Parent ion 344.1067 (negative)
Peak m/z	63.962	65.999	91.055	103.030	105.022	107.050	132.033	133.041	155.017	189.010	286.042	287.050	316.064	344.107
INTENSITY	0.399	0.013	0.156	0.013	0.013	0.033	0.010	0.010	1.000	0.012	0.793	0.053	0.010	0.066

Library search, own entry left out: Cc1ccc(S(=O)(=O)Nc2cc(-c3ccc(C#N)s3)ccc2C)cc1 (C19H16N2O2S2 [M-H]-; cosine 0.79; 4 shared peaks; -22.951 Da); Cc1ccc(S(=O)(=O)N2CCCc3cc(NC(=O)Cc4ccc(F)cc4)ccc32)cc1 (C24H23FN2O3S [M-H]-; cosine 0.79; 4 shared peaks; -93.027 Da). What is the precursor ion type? [M-H]-. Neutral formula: C17H19N3O3S. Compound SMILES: c12ccc(NS(=O)(=O)c3ccc(C)cc3)cc1c(CN(C)C)no2. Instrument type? Orbitrap ID-X, MSn scans merged into one pseudo-MS2. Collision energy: stepped or merged NCE 15/20/40/60.
